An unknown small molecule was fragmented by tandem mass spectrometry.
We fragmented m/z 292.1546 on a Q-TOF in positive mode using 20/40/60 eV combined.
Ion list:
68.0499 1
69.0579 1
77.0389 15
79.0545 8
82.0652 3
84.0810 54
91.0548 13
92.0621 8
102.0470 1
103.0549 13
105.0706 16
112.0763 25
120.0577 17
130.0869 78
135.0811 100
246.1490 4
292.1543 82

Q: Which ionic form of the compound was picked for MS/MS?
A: [M+H]+
Q: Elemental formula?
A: C16H21NO4
Q: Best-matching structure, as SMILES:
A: COc1cc(CC(=O)N2CCC(C)(C(=O)O)C2)ccc1C
